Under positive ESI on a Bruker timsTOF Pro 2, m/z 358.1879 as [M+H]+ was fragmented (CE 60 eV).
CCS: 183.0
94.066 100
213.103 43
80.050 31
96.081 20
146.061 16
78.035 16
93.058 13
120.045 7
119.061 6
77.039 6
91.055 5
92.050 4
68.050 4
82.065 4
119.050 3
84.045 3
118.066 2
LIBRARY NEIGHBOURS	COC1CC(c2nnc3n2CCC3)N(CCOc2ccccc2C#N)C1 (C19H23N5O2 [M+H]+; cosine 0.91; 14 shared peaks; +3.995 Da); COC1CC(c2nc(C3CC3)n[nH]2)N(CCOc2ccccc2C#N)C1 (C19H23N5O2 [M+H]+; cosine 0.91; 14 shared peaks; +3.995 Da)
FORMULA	C18H23N5O3
PRECURSOR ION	C18H24N5O3+
FRAGMENTS	213.103 C13H13N2O+; 146.061 C9H8NO+; 120.045 C7H6NO+; 96.081 C6H10N+; 94.066 C6H8N+; 93.058 C6H7N+; 80.050 C5H6N+; 78.035 C5H4N+
DIAGNOSTIC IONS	77.039 = phenyl
RDBE	10
SMILES	CCn1c(C2CC(OC)CN2CCOc2ccccc2C#N)n[nH]c1=O
